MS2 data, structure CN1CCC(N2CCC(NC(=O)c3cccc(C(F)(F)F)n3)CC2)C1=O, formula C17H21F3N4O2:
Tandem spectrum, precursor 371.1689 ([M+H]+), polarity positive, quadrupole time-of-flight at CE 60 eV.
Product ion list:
m/z | 146.0218 | 99.0923 | 127.0873 | 110.0969 | 174.0168 | 98.0605 | 82.0661 | 173.0329
Rel. Int. | 100 | 85 | 84 | 81 | 53 | 45 | 39 | 39
